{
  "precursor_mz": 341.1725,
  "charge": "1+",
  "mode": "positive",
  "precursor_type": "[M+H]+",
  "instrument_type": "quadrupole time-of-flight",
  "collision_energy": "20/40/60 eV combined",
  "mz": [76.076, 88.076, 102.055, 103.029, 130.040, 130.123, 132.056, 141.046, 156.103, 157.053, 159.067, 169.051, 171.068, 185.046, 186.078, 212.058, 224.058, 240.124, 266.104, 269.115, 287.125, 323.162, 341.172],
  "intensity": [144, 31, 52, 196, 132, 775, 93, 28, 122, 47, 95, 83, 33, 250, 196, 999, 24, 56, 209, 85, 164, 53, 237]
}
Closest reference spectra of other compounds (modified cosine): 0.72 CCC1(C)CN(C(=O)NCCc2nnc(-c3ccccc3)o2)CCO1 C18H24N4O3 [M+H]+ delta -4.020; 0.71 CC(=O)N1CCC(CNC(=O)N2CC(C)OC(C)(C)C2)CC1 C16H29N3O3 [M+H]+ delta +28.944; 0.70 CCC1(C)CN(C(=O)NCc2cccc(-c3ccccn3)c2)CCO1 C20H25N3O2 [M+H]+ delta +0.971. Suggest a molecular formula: C17H20N6O2. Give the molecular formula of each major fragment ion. 287.125 C13H15N6O2+, 266.104 C14H12N5O+, 212.058 C10H6N5O+, 186.078 C9H8N5+, 185.046 C9H5N4O+, 130.123 C7H16NO+, 103.029 C6H3N2+, 76.076 C3H10NO+. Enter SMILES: N#Cc1cccnc1-n1cc(NC(=O)N(CCCO)C2CCC2)cn1.
